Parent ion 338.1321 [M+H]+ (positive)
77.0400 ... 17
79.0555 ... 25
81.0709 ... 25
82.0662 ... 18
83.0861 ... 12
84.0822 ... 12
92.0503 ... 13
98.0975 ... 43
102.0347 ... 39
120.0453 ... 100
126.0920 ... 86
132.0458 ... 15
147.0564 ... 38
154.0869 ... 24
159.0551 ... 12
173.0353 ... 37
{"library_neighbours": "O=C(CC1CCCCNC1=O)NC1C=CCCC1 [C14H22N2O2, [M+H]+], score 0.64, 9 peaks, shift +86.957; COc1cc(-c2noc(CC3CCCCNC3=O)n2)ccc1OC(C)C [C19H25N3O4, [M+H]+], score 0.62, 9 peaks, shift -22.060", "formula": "C16H17F2N3O3", "groups": "lactam, benzene ring", "smiles": "O=C1NCCCCC1Cc1nc(-c2ccccc2OC(F)F)no1", "name": "3-({3-[2-(difluoromethoxy)phenyl]-1,2,4-oxadiazol-5-yl}methyl)azepan-2-one", "instrument": "Bruker timsTOF Pro 2", "collision_energy": "60 eV"}
